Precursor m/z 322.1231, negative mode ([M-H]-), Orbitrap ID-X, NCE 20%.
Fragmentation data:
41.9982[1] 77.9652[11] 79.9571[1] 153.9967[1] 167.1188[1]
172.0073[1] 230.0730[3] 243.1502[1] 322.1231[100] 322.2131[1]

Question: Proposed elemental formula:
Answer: C15H21N3O3S
Question: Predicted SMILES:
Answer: c1ccc(CS(=O)(=O)NC(=O)C2CC2C2CCNCC2)nc1
Question: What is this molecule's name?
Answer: rac-(1R,2S)-2-(piperidin-4-yl)-N-[(pyridin-2-yl)methanesulfonyl]cyclopropane-1-carboxamide
